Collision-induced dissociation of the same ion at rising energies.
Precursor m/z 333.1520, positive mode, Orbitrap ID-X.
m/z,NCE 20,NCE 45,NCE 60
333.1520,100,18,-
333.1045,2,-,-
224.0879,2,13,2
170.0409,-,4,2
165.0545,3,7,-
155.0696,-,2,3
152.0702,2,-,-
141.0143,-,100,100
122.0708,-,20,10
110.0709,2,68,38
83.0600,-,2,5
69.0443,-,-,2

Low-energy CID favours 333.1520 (C17H19F2N4O+), whereas high-energy CID favours 141.0143 (C7H3F2O+).
1. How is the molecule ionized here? [M+H]+
2. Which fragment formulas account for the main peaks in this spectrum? 224.0879 C12H12F2NO+; 141.0143 C7H3F2O+; 122.0708 C6H8N3+; 110.0709 C5H8N3+
3. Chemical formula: C17H18F2N4O
4. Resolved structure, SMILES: Cc1cc(NC2CCN(C(=O)c3c(F)cccc3F)CC2)ncn1
